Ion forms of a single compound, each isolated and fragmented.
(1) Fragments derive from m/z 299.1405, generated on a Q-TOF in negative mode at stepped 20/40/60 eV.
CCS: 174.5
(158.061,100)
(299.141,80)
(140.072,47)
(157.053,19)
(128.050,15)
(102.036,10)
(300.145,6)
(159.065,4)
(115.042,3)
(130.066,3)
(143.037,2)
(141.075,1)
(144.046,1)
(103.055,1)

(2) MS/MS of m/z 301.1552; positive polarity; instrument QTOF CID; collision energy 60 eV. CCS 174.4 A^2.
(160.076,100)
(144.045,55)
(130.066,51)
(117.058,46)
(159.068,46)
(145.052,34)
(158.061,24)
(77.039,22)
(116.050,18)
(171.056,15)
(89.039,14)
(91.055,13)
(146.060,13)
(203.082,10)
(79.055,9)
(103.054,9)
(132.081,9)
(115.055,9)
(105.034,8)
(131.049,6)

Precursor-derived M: 300.1478 from 299.1405 as [M-H]-; 300.1479 from 301.1552 as [M+H]+.
{"formula": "C17H20N2O3", "fragments": "from the [M-H]- precursor, 158.061 C10H8NO-; 157.053 C10H7NO-; 140.072 C7H10NO2-; 128.050 C9H6N-", "smiles": "Cn1c(C(=O)NCC2(O)CCCC2)cc(=O)c2ccccc21"}
